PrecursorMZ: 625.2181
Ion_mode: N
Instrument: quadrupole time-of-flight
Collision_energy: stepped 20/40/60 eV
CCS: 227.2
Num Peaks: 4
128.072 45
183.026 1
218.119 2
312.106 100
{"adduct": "[2M-H]-", "neutral_mass": "313.1126", "formula": "C15H17F2NO4", "precursor_ion": "C30H33F4N2O8-", "fragments": "312.106 C15H16F2NO4-; 128.072 C6H10NO2-", "smiles": "CC1(C(=O)O)CCN(C(=O)Cc2ccccc2OC(F)F)C1"}
